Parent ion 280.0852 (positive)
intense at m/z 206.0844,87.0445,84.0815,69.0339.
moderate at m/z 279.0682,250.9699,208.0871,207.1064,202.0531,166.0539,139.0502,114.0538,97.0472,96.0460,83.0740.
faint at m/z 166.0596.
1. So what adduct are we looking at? [M+H]+
2. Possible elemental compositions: C10H17NO6S (+1.0 ppm), C7H15F2NO8 (+4.8 ppm), C6H16F2N3O5P (-5.9 ppm); 32 CHNOPSFCl formulas within 10 ppm
3. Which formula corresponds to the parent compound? C10H17NO6S
4. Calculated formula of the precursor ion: C10H18NO6S+
5. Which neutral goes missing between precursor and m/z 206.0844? C2H2O3
6. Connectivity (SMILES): COC1CS(=O)(=O)CC1NC(=O)C(C)(C)C(=O)O
7. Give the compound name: 2-[(4-methoxy-1,1-dioxo-1lambda6-thiolan-3-yl)carbamoyl]-2,2-dimethylacetic acid
8. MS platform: Bruker timsTOF Pro 2
9. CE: 40 eV
10. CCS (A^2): 156.6
